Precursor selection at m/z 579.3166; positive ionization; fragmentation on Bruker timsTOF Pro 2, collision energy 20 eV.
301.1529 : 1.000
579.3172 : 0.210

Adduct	[2M+Na]+
Formula	C15H22N2O3
Fragments	301.1529 C15H22N2NaO3+
